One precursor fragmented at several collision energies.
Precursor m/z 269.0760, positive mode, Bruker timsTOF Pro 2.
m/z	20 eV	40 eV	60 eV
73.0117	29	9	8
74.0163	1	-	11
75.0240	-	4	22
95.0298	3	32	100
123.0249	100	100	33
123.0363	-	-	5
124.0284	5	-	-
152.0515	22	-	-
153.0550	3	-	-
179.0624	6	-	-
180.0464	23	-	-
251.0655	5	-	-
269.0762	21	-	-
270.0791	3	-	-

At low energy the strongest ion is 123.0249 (C7H4FO+), but at high energy 95.0298 (C6H4F+) outgrows it.
{"adduct": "[M+H]+", "fragments": "180.0464 C9H7FNO2+; 152.0515 C8H7FNO+; 123.0249 C7H4FO+; 95.0298 C6H4F+; 73.0117 C3H5S+", "formula": "C12H13FN2O2S", "smiles": "O=C(CNC(=O)c1ccc(F)cc1)NC1CSC1"}
